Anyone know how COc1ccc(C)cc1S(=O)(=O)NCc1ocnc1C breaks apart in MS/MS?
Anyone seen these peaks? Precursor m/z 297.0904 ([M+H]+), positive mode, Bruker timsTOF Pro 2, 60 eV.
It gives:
**abundant (> 30 %)** 77.039 [C6H5+]; 83.061 [C4H7N2+]; 91.055 [C7H7+]
**less abundant (5–30 %)** 65.040; 84.045 [C4H6NO+]; 96.045 [C5H6NO+]; 105.034 [C7H5O+]; 111.027 [C6H7S+]; 111.056 [C5H7N2O+]; 151.022 [C8H7OS+]
**low abundance (≤ 5 %)** 68.050 [C4H6N+]; 93.070 [C7H9+]; 94.042
